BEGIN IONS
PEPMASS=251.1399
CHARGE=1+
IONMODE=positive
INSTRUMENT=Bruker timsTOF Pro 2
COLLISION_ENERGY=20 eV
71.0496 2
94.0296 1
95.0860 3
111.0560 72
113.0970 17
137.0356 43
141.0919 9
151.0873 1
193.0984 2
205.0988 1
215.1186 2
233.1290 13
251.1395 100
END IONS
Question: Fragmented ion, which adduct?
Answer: [M+H]+
Question: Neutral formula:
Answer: C13H18N2O3
Question: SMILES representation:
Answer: C1CCOC(CC)C1C(=O)Nc1ncccc1O
